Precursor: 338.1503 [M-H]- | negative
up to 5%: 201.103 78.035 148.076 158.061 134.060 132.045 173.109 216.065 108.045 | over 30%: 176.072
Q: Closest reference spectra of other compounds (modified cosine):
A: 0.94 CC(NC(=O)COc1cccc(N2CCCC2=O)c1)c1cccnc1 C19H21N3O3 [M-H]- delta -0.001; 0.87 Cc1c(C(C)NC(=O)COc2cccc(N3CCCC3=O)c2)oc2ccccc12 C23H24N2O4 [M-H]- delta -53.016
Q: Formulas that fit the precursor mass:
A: C11H25N5O5S (-0.2 ppm), C19H21N3O3 (-2.1 ppm), C11H23ClFN7O2 (-3.0 ppm), C14H24F3N3OS (-4.8 ppm), C16H31Cl2NS (+6.3 ppm); 45 CHNOPSFCl formulas within 10 ppm
Q: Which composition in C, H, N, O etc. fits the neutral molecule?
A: C19H21N3O3
Q: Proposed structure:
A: CC(NC(=O)COc1cccc(N2CCCC2=O)c1)c1ccncc1
Q: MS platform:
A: Bruker timsTOF Pro 2
Q: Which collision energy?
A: 40 eV
Q: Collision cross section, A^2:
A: 179.7
